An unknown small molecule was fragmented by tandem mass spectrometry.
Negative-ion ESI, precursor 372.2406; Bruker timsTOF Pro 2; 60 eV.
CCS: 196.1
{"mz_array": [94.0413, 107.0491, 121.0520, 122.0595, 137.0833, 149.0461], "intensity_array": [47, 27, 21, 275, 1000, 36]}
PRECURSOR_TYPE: [M-H]-. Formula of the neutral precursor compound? C20H31N5O2. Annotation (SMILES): C1(NC(=O)CC2CCCC2)CCC(C(=O)Nc2cc(N(C)C)ncn2)CC1. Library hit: 4-(2-cyclopentylacetamido)-N-[6-(dimethylamino)pyrimidin-4-yl]cyclohexane-1-carboxamide.
